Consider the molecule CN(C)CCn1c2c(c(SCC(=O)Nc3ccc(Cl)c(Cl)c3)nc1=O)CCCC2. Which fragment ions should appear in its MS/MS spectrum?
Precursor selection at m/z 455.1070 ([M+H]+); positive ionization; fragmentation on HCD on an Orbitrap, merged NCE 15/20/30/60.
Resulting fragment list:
dominant: [72.080 [C4H10N+]; 294.127 [C14H20N3O2S+]]
intermediate: [410.049 [C18H18Cl2N3O2S+]]
minor: [70.065 [C4H8N+]; 190.110; 209.074 [C10H13N2OS+]; 221.074 [C11H13N2OS+]; 223.090 [C11H15N2OS+]; 249.069 [C12H13N2O2S+]; 455.107 [C20H25Cl2N4O2S+]]
